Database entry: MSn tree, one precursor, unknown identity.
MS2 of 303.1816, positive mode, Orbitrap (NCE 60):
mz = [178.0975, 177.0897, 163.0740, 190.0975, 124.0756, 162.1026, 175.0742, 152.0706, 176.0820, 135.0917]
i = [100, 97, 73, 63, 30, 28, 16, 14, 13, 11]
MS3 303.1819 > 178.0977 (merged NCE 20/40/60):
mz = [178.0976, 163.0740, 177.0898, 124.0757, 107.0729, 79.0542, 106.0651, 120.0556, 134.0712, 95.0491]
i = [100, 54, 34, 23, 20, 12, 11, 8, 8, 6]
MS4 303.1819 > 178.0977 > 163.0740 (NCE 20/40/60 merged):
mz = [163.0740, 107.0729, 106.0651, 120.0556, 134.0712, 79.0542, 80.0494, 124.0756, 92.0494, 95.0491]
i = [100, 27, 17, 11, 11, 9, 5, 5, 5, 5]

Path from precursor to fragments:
C16H23N4O2+ -(C7H11NO)-> C9H12N3O+ -(CH3)-> C8H9N3O+
What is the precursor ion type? [M+H]+
Predicted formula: C16H22N4O2
Structure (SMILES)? Cc1cc(C)c2c(OCC(=O)N3CCC3(C)C)nn(C)c2n1
